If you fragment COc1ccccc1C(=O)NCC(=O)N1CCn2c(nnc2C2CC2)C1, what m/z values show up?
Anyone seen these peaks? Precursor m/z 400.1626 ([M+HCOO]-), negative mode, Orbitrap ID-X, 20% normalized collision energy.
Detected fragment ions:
strong (>30%): 44.9977 163.0982 233.0925 [C12H13N2O3-] 354.1567 [C18H20N5O3-]
medium (5-30%): 176.0353 [C9H6NO3-] 190.0501 [C10H8NO3-]
